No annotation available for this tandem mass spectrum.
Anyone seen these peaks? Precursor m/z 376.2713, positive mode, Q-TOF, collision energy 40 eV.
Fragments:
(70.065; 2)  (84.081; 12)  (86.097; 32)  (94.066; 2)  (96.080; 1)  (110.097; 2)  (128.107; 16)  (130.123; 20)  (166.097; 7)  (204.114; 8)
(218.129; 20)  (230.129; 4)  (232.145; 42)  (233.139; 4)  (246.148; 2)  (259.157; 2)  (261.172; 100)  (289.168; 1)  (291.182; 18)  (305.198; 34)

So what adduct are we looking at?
[M+H]+
From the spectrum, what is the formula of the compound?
C20H33N5O2
Which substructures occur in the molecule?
alcohol; tertiary amine; aniline nitrogen; piperidine; morpholine; pyrimidine
Compound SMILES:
CN(CC(O)CN1CCC(c2nccc(N3CCOCC3)n2)CC1)C1CC1
